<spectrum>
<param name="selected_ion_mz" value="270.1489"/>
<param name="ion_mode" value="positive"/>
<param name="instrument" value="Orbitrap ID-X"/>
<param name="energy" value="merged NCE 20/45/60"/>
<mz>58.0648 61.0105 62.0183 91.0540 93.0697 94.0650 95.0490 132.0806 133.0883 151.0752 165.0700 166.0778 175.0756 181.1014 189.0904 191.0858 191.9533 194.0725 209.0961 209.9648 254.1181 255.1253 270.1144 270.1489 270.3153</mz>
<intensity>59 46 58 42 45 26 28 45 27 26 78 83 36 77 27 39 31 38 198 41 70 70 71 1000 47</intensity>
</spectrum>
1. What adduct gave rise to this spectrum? [M+H-H2O]+
2. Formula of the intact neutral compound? C17H21NO3
3. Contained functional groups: alcohol, methoxy, tertiary amine, benzene ring
4. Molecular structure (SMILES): C1=CC(O)CC2Oc3c(OC)ccc4c3C12CCN(C)C4
5. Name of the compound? galanthamine
